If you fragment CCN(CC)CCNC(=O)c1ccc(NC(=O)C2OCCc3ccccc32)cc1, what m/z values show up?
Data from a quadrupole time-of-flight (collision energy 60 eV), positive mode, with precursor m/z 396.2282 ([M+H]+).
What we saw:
| m/z | rel. int. | ion |
|---|---|---|
| 133.066 | 100 | C9H9O+ |
| 105.070 | 21 | C8H9+ |
| 163.087 | 19 | C9H11N2O+ |
| 120.045 | 8 | C7H6NO+ |
| 115.055 | 7 | C9H7+ |
| 91.055 | 4 | C7H7+ |
| 79.054 | 4 | C6H7+ |
| 103.055 | 4 | C8H7+ |
| 162.079 | 3 | C9H10N2O+ |
| 77.039 | 3 | C6H5+ |
| 295.144 | 3 | C18H19N2O2+ |
Collision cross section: 212.2
